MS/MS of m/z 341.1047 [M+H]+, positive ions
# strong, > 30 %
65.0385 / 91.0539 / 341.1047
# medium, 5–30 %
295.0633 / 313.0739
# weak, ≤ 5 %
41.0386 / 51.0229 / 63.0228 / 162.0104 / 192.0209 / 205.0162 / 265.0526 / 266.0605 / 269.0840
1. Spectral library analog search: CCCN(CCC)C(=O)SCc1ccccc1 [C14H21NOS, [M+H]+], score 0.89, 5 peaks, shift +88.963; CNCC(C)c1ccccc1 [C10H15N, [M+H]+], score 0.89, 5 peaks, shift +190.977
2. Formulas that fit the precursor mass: C18H17N2O3P (-0.8 ppm), C19H17ClN2O2 (-1.3 ppm), C15H18FN2O4P (-4.1 ppm); 43 CHNOPSFCl formulas within 5 ppm
3. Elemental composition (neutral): C19H17ClN2O2
4. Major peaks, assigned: 313.0739 C17H14ClN2O2+, 295.0633 C17H12ClN2O+, 269.0840 C16H14ClN2+, 205.0162 C10H6ClN2O+, 162.0104 C9H5ClN+, 91.0539 C7H7+
5. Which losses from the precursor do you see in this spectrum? C2H4 (ethylene) to 313.0739, C2H6O (ethanol) to 295.0633
6. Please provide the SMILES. CCOC(=O)c1cnc2c(Cl)cccc2c1NCc1ccccc1
7. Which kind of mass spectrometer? Orbitrap ID-X, MSn scans merged into one pseudo-MS2
8. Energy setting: NCE 20/40/45/60 merged
